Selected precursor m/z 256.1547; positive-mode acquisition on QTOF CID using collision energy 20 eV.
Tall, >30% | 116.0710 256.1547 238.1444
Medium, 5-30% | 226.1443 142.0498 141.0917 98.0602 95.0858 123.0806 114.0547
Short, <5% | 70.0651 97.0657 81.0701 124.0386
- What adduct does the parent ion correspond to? [M+H]+
- Assigned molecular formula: C13H21NO4
- Which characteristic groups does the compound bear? carboxylic acid; amide; pyrrolidine
- Canonical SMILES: O=C(O)C1CCN(C(=O)CCC2CCOCC2)C1
